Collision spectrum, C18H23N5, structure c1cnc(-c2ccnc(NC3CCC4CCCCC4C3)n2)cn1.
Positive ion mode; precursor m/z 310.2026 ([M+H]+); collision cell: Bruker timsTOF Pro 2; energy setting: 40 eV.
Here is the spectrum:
Large (30-100%)	174.0778 [C8H8N5+]
Medium (5-30%)	81.0701 [C6H9+]; 95.0856 [C7H11+]; 133.0639 [C7H7N3+]
Small (0-5%)	310.2038 [C18H24N5+]
